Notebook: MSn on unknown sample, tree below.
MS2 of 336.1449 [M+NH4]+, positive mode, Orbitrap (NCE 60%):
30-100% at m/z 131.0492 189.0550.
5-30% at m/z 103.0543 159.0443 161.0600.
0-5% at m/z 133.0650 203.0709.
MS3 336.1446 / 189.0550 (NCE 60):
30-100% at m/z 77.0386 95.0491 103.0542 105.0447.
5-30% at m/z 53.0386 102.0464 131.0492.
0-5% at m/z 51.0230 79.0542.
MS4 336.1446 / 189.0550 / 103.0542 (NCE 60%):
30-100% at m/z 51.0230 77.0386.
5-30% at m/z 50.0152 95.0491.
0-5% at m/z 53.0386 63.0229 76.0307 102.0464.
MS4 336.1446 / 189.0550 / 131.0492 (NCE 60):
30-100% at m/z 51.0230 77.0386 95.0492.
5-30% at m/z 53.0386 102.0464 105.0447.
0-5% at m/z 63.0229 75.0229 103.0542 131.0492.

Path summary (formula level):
C17H22NO6+, minus C6H13NO3 gives C11H9O3+, minus C3H2O3 gives C8H7+
C17H22NO6+, minus C6H13NO3 gives C11H9O3+, minus C2H2O2 gives C9H7O+
Question: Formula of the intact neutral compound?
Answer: C17H18O6
Question: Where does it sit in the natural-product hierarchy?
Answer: Shikimates and Phenylpropanoids; Coumarins; Simple coumarins
Question: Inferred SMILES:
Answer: COc1ccc2ccc(=O)oc2c1C(OC(C)=O)C(=O)C(C)C
Question: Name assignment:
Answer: Hainanmurpanin
